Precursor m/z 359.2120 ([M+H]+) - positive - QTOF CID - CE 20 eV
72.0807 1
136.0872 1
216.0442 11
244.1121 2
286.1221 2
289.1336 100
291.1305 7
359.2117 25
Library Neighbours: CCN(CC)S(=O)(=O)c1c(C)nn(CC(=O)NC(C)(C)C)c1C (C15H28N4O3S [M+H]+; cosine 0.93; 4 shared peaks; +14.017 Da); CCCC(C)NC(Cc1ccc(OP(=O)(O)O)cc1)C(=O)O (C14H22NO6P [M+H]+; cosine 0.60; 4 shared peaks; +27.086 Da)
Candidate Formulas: C16H30N4O3S (+2.4 ppm), C13H29ClF2N6O (-3.4 ppm), C22H31O2P (-4.0 ppm), C14H29F3N4OS (+9.2 ppm), C13H32ClFN6S (-9.6 ppm); 41 CHNOPSFCl formulas within 10 ppm
Formula: C16H30N4O3S
Smiles: C(=O)(Cn1nc(C)c(S(=O)(=O)N(CC)CC)c1C)NC(C)(C)CC
